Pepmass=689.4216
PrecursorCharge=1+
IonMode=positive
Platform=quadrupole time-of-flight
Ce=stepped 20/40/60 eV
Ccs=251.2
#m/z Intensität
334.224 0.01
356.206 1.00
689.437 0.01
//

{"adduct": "[2M+Na]+", "formula": "C17H27N5O2"}
